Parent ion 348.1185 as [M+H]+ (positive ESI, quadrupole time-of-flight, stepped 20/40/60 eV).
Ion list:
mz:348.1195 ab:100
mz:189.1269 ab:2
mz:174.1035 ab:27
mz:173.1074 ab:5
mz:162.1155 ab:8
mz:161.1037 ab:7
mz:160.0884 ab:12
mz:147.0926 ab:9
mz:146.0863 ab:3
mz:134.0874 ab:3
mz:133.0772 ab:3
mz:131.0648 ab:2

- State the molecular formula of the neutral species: C17H18FN3O2S
- Groups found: sulfonamide; benzene ring; pyrrolidine; pyrazole; aryl fluoride
- Structure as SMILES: O=S(=O)(c1cccc(F)c1)N1C2C=C(c3ccnn3C)CC1CC2
